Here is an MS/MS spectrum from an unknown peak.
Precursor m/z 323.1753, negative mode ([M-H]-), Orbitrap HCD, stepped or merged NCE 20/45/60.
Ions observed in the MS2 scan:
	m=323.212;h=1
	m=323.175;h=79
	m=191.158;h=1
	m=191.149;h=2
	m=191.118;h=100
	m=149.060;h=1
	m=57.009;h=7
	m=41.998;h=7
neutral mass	324.1838
precursor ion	C20H23N2O2-
fragments	191.118 C11H15N2O-, 57.009 CHN2O-, 41.998 CNO-
diagnostic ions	41.998 = cyanate
formula	C20H24N2O2
rdbe	10
groups	amide; benzene ring
smiles	CC(C)(C)c1ccc(C(=O)NNC(=O)CCc2ccccc2)cc1
